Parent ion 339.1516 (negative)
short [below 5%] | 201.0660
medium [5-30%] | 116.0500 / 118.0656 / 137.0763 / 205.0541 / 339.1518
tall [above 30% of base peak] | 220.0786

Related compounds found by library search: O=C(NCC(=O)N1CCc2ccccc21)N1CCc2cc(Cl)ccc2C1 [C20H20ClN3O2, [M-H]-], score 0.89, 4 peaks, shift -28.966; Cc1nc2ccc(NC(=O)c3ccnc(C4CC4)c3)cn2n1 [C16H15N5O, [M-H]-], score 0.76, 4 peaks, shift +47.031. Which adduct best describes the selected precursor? [M-H]-. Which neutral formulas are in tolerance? C20H21FN2O2 (+0.5 ppm), C21H25O2P (-1.0 ppm), C19H26ClFO2 (-4.9 ppm), C15H30ClO4P (+5.4 ppm); 43 CHNOPSFCl formulas within 10 ppm. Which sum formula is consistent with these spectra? C20H21FN2O2. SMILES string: CC(C)(C(=O)NCC(=O)N1CCc2ccccc21)c1cccc(F)c1. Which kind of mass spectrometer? Bruker timsTOF Pro 2. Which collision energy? stepped 20/40/60 eV. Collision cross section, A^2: 182.0.
